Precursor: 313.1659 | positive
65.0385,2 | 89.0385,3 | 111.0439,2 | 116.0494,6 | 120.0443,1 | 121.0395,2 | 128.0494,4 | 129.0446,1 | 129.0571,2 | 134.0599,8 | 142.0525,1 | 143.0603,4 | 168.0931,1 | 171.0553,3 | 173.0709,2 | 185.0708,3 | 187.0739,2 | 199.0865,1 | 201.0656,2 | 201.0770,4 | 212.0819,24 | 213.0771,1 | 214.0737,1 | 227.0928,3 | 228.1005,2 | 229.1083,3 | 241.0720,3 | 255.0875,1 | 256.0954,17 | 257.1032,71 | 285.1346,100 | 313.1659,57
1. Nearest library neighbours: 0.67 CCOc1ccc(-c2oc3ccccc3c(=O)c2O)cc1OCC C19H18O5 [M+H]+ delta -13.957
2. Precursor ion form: [M+H]+
3. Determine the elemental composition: C17H20N4O2
4. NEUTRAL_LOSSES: C2H4 (ethylene) to 285.1346
5. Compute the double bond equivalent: 10
6. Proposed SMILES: CCOc1ccc(-n2nc3c(OCC)nnc(C)c3c2C)cc1
7. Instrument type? Orbitrap ID-X, MSn scans merged into one pseudo-MS2
8. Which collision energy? merged NCE 20/40/45/60
